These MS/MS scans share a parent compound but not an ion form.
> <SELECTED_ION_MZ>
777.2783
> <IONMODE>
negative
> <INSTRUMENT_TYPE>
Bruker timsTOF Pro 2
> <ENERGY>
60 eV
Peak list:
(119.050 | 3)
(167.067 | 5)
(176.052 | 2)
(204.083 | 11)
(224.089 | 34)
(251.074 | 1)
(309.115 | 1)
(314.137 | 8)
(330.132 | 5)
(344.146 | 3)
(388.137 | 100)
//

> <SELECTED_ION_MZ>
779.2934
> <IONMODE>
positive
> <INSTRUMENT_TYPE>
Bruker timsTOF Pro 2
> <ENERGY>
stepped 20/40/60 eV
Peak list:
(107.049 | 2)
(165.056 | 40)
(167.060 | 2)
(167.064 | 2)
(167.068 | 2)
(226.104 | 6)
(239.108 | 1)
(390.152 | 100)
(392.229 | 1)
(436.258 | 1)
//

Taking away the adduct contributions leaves 389.1428 from 777.2783 as [2M-H]-; 389.1431 from 779.2934 as [2M+H]+.
formula	C21H21F2NO4
fragments	from the [2M-H]- precursor, 388.137 C21H20F2NO4-; 224.089 C12H12F2NO-; 204.083 C12H11FNO-
smiles	CN(Cc1ccc(OCC(=O)O)cc1)C(=O)C1(c2c(F)cccc2F)CCC1
name	2-[4-({1-[1-(2,6-difluorophenyl)cyclobutyl]-N-methylformamido}methyl)phenoxy]acetic acid
